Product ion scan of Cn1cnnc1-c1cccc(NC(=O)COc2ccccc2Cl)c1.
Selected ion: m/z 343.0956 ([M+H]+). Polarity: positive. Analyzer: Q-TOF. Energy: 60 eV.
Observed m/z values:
strong (>30%): 187.098 [C10H11N4+] 215.093 [C11H11N4O+]
medium (5-30%): 132.045 [C8H6NO+] 146.072 [C8H8N3+] 147.079 158.072 173.085 174.090
weak (<5%): 104.050 [C7H6N+] 120.056 147.056 174.066 188.083 200.069
Ion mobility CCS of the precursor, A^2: 184.2
